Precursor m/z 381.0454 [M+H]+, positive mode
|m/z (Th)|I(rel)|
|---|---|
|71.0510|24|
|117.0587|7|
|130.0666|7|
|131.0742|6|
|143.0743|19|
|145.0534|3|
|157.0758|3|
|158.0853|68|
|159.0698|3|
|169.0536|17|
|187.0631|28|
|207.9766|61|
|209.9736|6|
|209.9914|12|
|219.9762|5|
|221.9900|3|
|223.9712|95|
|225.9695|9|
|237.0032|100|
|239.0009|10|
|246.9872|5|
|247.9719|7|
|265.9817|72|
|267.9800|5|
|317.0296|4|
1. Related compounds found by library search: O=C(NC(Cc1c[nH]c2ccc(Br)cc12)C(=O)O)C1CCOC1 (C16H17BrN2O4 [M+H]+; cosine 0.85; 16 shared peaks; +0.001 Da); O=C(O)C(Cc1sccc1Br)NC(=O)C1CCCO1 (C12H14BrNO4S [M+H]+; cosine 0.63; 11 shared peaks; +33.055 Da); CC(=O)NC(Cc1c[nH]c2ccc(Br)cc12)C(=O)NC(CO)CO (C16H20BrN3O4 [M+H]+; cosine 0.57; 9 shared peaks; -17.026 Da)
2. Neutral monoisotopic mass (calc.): 380.0372
3. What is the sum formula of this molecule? C16H17BrN2O4
4. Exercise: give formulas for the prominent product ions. 265.9817 C11H9BrNO2+, 237.0032 C10H10BrN2+, 207.9766 C9H7BrN+, 187.0631 C11H9NO2+, 158.0853 C10H10N2+
5. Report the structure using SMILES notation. OC(=O)C(Cc1c[nH]c2ccc(Br)cc12)NC(=O)C1CCCO1
6. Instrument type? Bruker timsTOF Pro 2
7. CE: 40 eV
8. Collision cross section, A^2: 173.3
